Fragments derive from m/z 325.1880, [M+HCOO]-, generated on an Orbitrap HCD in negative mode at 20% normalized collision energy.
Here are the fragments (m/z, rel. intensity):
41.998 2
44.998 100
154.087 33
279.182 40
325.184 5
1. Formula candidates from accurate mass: C14H24N4O2 (-0.5 ppm), C9H25ClN8 (+2.6 ppm), C13H28O6 (+4.3 ppm), C11H25FN4O3 (-4.5 ppm)
2. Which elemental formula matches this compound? C14H24N4O2
3. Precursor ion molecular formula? C15H25N4O4-
4. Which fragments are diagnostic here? 41.998 = cyanate
5. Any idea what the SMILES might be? CCc1nn(C)cc1NC(=O)NCC1(O)CCCCC1
6. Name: 3-(3-ethyl-1-methyl-1H-pyrazol-4-yl)-1-[(1-hydroxycyclohexyl)methyl]urea
